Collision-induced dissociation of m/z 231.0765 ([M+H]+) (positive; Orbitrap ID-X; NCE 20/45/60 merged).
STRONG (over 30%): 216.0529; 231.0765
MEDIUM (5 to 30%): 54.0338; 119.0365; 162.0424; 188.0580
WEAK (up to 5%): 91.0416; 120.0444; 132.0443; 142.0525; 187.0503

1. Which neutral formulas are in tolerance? C12H10N2O3 (+0.4 ppm), C10H12F2N2S (+1.3 ppm), C9H14ClF3O (+3.0 ppm), C7H13F3N2OS (-3.7 ppm); 10 CHNOPSFCl formulas within 5 ppm
2. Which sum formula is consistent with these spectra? C12H10N2O3
3. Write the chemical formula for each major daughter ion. 216.0529 C11H8N2O3+, 188.0580 C10H8N2O2+
4. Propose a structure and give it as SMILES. COc1ccccc1-c1ncc(C(=O)O)cn1
